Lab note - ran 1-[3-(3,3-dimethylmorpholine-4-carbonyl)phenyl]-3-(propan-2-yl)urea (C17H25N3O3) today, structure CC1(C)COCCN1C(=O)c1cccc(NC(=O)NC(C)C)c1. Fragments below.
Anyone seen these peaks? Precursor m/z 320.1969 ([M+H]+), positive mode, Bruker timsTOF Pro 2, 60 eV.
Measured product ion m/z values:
65.0392 / 7 = C5H5+
90.0342 / 93 = C6H4N+
92.0500 / 45 = C6H6N+
118.0294 / 75 = C7H4NO+
120.0448 / 9 = C7H6NO+
131.0734 / 3 = C9H9N+
146.0243 / 100 = C8H4NO2+
189.0659 / 9 = C10H9N2O2+
